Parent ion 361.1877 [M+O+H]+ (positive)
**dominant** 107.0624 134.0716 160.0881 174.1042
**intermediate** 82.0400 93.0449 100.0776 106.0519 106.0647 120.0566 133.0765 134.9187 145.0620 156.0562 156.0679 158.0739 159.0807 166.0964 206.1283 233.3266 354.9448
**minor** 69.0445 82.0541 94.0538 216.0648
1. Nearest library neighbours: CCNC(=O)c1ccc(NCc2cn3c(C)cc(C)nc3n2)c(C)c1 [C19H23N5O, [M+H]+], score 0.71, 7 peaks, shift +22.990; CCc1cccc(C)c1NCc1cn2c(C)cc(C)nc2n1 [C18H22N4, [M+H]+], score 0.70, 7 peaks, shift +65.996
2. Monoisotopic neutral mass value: 344.1848
3. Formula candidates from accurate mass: C11H24N10OS (-0.1 ppm), C18H24N4O3 (+1.9 ppm), C14H29FO8 (+2.5 ppm), C11H21FN10O2 (+6.4 ppm), C15H28N4O3S (-7.9 ppm); 43 CHNOPSFCl formulas within 10 ppm
4. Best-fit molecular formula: C18H24N4O3
5. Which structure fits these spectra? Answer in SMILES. c1(C)cc(C(=O)NCC2CC(OC)CN2c2cc(C)ncn2)oc1C
6. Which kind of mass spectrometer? Bruker timsTOF Pro 2
7. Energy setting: 60 eV
8. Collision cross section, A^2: 152.6
